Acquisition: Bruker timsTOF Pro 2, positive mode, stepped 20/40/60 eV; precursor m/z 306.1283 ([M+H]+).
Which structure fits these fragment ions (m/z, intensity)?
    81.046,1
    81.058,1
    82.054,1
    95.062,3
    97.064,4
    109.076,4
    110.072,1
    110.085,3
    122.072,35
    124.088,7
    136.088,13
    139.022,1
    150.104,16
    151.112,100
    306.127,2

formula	C15H19N3O2S
smiles	COc1ccc(S(=O)Cc2nnc(C3CCC3)n2C)cc1
